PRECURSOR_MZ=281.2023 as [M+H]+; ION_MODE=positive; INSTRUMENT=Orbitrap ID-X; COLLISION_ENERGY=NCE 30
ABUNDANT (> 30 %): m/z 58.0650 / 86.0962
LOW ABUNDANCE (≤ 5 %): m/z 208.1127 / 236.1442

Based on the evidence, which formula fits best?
C19H24N2
Notes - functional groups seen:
tertiary amine; aniline nitrogen; benzene ring
Chemical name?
imipramine
Best-matching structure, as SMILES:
CN(C)CCCN1c2ccccc2CCc2ccccc21
